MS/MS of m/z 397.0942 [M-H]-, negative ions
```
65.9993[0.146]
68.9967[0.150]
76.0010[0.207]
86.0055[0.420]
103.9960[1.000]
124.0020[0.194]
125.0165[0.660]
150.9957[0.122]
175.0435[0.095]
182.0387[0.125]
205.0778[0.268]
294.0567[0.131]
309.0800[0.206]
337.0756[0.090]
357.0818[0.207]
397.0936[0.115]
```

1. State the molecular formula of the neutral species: C19H18ClF3N2O2
2. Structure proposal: CN(Cc1ccc(C(=O)NCC(F)(F)F)cc1)C(=O)Cc1ccc(Cl)cc1
3. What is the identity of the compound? 4-{[2-(4-chlorophenyl)-N-methylacetamido]methyl}-N-(2,2,2-trifluoroethyl)benzamide
4. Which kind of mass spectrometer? Bruker timsTOF Pro 2
5. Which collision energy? 40 eV
6. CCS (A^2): 201.3
